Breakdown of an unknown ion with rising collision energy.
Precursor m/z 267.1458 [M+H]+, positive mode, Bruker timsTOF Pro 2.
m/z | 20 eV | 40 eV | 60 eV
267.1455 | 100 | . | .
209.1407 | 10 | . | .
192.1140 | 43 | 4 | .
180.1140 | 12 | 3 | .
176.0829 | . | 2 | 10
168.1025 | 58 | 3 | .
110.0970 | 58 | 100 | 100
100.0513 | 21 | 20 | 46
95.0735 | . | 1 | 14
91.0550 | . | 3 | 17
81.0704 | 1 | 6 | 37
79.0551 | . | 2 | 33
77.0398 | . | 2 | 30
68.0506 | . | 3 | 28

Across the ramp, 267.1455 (C12H19N4O3+) is the base peak at the low end and 110.0970 (C7H12N+) at the high end.
Question: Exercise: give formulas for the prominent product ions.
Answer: 209.1407 C10H17N4O+; 192.1140 C10H14N3O+; 180.1140 C9H14N3O+; 168.1025 C9H14NO2+; 110.0970 C7H12N+; 100.0513 C3H6N3O+; 95.0735 C6H9N+; 91.0550 C7H7+
Question: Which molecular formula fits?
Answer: C12H18N4O3
Question: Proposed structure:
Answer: Cn1c(C2C(C3CC3)CCN2C(=O)CO)n[nH]c1=O
